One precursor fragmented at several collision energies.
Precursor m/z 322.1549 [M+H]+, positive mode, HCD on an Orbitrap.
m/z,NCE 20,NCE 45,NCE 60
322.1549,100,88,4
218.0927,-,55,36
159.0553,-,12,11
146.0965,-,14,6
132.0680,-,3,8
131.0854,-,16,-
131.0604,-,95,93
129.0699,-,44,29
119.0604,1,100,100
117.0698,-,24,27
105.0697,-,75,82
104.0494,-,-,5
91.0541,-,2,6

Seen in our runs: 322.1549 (C19H20N3O2+) tops the low-energy scan, 119.0604 (C7H7N2+) tops the high-energy scan.
- Give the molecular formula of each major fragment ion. 218.0927 C11H12N3O2+, 159.0553 C9H7N2O+, 146.0965 C10H12N+, 131.0854 C10H11+, 131.0604 C8H7N2+, 129.0699 C10H9+, 119.0604 C7H7N2+, 117.0698 C9H9+
- MolecularFormula: C19H19N3O2
- Structure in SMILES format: O=C(Cn1cnc2ccccc21)NCC1Cc2ccccc2CO1
